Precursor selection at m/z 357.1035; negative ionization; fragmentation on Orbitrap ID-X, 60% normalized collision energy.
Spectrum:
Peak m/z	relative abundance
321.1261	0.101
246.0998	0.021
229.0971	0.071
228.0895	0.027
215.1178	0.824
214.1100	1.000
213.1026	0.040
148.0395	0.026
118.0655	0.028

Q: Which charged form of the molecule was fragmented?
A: [M+Cl]-
Q: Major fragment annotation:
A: 321.1261 C16H21N2O3S-, 215.1178 C13H15N2O-, 214.1100 C13H14N2O-, 213.1026 C13H13N2O-
Q: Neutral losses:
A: ClH (hydrogen chloride) to 321.1261
Q: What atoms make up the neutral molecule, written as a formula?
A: C16H22N2O3S
Q: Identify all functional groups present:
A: amide; aniline nitrogen; sulfonamide; benzene ring
Q: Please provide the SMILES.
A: CC(C)S(=O)(=O)Nc1ccc2c(c1)CN(C(=O)C1CC1)CC2
